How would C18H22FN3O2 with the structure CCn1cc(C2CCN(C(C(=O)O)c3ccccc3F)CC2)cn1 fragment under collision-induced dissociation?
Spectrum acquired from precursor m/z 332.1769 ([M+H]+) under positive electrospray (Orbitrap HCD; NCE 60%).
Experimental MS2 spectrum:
DOMINANT [above 30% of base peak]:
84.080 [C5H10N+] / 97.045 [C6H6F+] / 109.045 [C7H6F+] / 123.091 [C7H11N2+] / 125.039 [C7H6FO+]
INTERMEDIATE [5-30%]:
56.049 [C3H6N+] / 68.049 [C4H6N+] / 82.065 [C5H8N+]
